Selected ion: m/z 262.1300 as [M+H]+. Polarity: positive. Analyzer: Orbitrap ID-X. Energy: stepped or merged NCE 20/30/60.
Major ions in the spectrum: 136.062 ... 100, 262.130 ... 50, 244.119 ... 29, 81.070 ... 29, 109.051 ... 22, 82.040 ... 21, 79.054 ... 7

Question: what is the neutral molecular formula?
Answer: C12H15N5O2
Question: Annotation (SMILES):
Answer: O=C(O)C1CCC(Nc2nccn3cnnc23)CC1
